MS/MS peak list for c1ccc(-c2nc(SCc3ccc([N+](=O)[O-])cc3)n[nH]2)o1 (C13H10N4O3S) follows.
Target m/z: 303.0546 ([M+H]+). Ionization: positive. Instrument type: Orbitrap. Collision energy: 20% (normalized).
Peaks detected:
M/Z,Rel. Int.
78.0462,0.03
106.0412,0.15
136.0392,0.44
167.0147,0.47
224.0820,0.02
256.0537,0.11
257.0615,0.51
303.0547,1.00
